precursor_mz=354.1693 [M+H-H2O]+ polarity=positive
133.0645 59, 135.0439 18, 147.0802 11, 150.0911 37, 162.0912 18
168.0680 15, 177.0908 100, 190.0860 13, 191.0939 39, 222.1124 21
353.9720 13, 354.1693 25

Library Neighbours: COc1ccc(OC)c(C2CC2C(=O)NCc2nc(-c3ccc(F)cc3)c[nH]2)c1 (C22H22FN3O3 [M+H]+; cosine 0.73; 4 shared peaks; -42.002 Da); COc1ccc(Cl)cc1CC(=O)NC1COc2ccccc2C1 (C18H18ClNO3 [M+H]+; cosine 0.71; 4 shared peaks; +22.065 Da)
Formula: C21H25NO5
Smiles: C(=O)(COc1cccc2c1OC(C)(C)C2)NCC1(O)CCCc2occc21
Instrument: Orbitrap ID-X
Collision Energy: 30% (normalized)
